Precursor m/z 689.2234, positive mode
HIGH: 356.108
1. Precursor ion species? [2M+Na]+
2. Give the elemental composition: C18H17F2NO3
3. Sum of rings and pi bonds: 10
4. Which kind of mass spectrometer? Bruker timsTOF Pro 2
5. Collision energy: 40 eV
6. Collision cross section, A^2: 272.3
